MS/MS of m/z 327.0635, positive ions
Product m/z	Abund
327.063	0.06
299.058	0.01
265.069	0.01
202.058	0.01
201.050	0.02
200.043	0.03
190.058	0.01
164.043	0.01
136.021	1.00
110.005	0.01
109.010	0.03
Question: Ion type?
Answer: [M+H]+
Question: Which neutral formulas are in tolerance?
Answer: C11H12Cl2N8 (+0.1 ppm), C12H9F3N6S (+0.2 ppm), C12H20FO3PS2 (-4.1 ppm), C17H14N2OS2 (+4.5 ppm); 55 CHNOPSFCl formulas within 5 ppm
Question: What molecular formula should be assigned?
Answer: C12H9F3N6S
Question: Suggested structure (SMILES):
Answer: FC(F)(F)c1ccnc(NCc2cn(-c3cccs3)nn2)n1
Question: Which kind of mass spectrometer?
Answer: Orbitrap ID-X
Question: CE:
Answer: NCE 20%
